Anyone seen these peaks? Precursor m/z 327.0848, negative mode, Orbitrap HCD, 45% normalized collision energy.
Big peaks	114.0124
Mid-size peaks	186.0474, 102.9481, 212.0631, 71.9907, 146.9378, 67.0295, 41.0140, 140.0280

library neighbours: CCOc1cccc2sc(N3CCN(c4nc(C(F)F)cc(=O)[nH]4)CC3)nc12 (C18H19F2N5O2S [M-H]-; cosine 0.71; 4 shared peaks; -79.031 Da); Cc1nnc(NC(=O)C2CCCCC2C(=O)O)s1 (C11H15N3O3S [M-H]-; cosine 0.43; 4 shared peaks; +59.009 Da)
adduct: [M-H]-
formula: C12H14F2N6OS
groups: piperazine; pyrimidine
smiles: C1CN(c2nc(C)ns2)CCN1c1nc(C(F)F)cc(=O)[nH]1
